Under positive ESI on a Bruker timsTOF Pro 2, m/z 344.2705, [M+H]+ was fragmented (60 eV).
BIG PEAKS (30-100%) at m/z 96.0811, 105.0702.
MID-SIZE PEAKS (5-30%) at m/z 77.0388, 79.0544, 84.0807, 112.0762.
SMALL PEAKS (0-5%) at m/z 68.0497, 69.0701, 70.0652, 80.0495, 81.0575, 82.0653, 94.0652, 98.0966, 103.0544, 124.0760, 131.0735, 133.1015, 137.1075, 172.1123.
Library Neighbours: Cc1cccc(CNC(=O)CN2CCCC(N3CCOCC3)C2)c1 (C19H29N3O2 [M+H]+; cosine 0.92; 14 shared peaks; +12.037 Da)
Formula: C21H33N3O
Precursor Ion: C21H34N3O+
Rdbe: 7
Groups: amide, tertiary amine, benzene ring, piperidine, pyrrolidine
Smiles: Cc1ccccc1CC(C)NC(=O)CN1CCCC(N2CCCC2)C1
